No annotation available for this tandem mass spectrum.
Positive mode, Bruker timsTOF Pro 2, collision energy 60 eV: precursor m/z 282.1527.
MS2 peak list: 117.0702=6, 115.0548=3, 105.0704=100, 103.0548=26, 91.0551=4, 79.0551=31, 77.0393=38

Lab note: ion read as [M+H]+, so M = 282.1527 - 1.0073 = 281.1454 Da.
formula_candidates=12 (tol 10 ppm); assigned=C15H23NO2S; error=+1.7 ppm; rdbe=5
How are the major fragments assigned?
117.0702 C9H9+, loss of C6H15NO2S
105.0704 C8H9+, loss of C7H15NO2S
103.0548 C8H7+, loss of C7H17NO2S
79.0551 C6H7+, loss of C9H17NO2S
77.0393 C6H5+, loss of C9H19NO2S; phenyl
Annotated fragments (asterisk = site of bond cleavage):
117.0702 *CCc1ccccc1C
105.0704 *Cc1ccccc1C
103.0548 *Cc1ccccc1C
79.0551 *c1ccccc1*
The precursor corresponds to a C15H23NO2S species with structure Cc1ccccc1CCCN1CCS(=O)(=O)CC1C.
